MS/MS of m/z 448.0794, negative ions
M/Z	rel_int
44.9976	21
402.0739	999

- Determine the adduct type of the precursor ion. [M+HCOO]-
- Composition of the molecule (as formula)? C16H16F3N3O4S
- Peak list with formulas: 402.0739 C16H15F3N3O4S-
- Which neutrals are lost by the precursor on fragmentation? CH2O2 (formic acid from the adduct) to 402.0739
- Output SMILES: c1c(S(=O)(=O)NCc2ccc(OC(F)(F)F)cc2)cn2c1C(=O)NCCC2
- Can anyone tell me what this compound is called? 1-OXO-N-{[4-(TRIFLUOROMETHOXY)PHENYL]METHYL}-1H,2H,3H,4H,5H-PYRROLO[1,2-A][1,4]DIAZEPINE-8-SULFONAMIDE
- Which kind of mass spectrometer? Orbitrap ID-X
- Which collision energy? NCE 15%
